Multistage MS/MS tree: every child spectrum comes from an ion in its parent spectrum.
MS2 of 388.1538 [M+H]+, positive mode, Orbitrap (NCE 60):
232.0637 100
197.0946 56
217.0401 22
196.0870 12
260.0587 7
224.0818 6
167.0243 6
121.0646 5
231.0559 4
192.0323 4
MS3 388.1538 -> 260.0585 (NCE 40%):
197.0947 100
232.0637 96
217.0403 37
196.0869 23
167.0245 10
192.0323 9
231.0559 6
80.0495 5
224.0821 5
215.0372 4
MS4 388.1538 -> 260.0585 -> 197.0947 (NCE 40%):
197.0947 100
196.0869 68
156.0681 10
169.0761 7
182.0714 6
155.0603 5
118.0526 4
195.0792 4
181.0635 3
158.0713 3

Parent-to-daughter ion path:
C19H23ClN5O2+ -(C6H12N2O)-> C13H11ClN3O+ -(CClO)-> C12H11N3+
{"formula": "C19H22ClN5O2", "smiles": "c1(C)cc(C)nc(Nc2ccc(Cl)c(C(=O)N(C)C3CCN(C)C3=O)c2)n1"}
